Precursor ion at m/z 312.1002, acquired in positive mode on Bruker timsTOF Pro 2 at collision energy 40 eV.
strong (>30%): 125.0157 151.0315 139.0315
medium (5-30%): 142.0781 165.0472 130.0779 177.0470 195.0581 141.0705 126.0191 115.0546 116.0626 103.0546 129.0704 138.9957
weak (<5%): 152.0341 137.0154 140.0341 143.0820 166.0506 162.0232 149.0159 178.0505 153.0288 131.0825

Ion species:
[M+H]+
Peak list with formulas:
195.0581 C11H12ClO+; 177.0470 C11H10Cl+; 165.0472 C10H10Cl+; 151.0315 C9H8Cl+; 142.0781 C11H10+; 139.0315 C8H8Cl+; 130.0779 C10H10+; 125.0157 C7H6Cl+
Any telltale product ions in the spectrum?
125.0157 = chlorobenzyl
What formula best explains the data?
C15H18ClNO4
Structure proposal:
CC(NC(=O)C1(c2ccccc2Cl)CCOCC1)C(=O)O
